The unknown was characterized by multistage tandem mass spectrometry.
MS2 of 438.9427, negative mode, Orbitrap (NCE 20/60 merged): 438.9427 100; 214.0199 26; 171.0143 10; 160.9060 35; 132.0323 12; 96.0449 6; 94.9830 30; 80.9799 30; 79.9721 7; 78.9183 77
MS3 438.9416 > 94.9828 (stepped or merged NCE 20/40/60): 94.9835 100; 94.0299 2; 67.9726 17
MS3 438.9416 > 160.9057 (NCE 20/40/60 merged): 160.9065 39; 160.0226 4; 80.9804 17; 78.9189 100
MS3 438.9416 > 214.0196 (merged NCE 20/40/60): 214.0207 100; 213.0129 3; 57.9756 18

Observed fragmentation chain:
C16H12BrN2O4S2- -(C12H10N2O4S)-> C4H2BrS-
Q: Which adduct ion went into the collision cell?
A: [M-H]-
Q: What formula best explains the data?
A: C16H13BrN2O4S2
Q: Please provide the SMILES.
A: O=C(NCc1ccco1)c1ccccc1NS(=O)(=O)c1ccc(Br)s1
